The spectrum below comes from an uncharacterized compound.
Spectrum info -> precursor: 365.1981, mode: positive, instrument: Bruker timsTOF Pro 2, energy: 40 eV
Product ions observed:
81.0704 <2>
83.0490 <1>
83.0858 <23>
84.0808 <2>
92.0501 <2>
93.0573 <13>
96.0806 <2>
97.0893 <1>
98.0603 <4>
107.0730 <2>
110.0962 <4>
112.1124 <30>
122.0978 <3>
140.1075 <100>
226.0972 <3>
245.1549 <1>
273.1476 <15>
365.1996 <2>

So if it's [M+H]+, the molecule itself is 365.1981 - 1.0073 = 364.1908 Da.
Formula: C21H24N4O2, +2.5 ppm, RDBE 12 (one of 49 candidates at 10 ppm).
Sub-formulas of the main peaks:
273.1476 C15H19N3O2+, loss of C6H6N
112.1124 C7H14N+, loss of C14H11N3O2
110.0962 C7H12N+, loss of C14H13N3O2
93.0573 C6H7N+, loss of C15H18N3O2
83.0858 C6H11+, loss of C15H14N4O2
These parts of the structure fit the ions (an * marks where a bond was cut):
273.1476 *Oc1cccc(-c2noc(C3CCN(C)C(C)C3)n2)c1
112.1124 *C1CCN(C)C(C)C1
110.0962 *C1CCN(C)C(C)C1
93.0573 *Cc1cccnc1
Spectrum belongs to 3-[(3-{5-[(2S,4S)-1,2-dimethylpiperidin-4-yl]-1,2,4-oxadiazol-3-yl}phenoxy)methyl]pyridine (C21H24N4O2); structure given as CC1CC(c2nc(-c3cccc(OCc4cccnc4)c3)no2)CCN1C.
